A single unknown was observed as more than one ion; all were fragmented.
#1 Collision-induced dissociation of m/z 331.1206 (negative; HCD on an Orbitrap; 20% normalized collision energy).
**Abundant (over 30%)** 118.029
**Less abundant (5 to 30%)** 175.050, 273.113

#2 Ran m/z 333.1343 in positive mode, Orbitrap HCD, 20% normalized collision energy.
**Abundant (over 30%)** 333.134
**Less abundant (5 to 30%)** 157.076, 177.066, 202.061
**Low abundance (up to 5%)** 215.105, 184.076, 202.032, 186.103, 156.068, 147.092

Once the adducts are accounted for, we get 332.1279 from 331.1206 as [M-H]-, 332.1270 from 333.1343 as [M+H]+.
Q: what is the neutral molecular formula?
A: C19H16N4O2
Q: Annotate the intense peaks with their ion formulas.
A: from the [M-H]- precursor, 273.113 C17H13N4-
Q: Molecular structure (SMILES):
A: Cn1cc(C=NNC(=O)COc2ccccc2C#N)c2ccccc21
Q: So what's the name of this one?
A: 2-(2-cyanophenoxy)-N'-[(1-methyl-1H-indol-3-yl)methylene]acetohydrazide
